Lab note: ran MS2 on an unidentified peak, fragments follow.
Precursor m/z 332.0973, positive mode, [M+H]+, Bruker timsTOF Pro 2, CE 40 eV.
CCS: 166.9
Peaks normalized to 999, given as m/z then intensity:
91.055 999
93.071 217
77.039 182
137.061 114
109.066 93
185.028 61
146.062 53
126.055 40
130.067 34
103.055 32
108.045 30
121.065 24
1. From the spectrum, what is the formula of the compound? C14H18FNO5S
2. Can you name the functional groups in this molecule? carboxylic acid, methoxy, sulfonamide, benzene ring, pyrrolidine
3. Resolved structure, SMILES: O(C)c1ccc(C)cc1S(=O)(=O)N1CCC(C(F)C(=O)O)C1
